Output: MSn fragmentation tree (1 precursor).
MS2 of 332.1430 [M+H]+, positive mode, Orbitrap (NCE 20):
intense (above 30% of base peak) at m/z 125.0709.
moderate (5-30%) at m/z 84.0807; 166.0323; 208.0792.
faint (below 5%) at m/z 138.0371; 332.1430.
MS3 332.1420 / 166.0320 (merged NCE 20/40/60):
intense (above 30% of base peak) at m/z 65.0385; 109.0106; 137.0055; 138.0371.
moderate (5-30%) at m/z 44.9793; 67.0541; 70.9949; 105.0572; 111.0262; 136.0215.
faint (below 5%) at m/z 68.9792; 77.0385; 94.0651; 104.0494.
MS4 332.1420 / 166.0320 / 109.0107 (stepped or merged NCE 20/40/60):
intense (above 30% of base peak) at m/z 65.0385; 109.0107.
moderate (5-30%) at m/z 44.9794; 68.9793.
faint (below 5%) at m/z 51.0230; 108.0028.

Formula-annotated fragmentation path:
C17H22N3O2S+, minus C9H14N2O gives C8H8NOS+, minus C2H3NO gives C6H5S+
Which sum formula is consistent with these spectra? C17H21N3O2S. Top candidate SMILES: Cc1cc(OC2CCN(C(=O)Cc3ccsc3)CC2)nc(C)n1.
